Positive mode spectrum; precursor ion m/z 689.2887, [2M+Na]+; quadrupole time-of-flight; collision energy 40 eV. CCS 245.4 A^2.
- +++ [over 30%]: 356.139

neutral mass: 333.1489
formula: C17H20FN3O3
